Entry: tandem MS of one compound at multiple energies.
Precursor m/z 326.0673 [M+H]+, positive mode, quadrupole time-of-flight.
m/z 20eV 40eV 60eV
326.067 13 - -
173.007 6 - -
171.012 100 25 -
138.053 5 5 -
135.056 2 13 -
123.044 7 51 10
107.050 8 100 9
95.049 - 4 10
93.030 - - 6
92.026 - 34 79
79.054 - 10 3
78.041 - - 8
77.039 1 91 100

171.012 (C7H7O3S+) is most intense at low collision energy but is overtaken by 77.039 (C6H5+) at high collision energy.
{"fragments": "171.012 C7H7O3S+; 107.050 C7H7O+; 92.026 C6H4O+; 77.039 C6H5+", "formula": "C12H14F3NO4S", "smiles": "COc1ccc(S(=O)(=O)N2CCC(O)(C(F)(F)F)C2)cc1"}
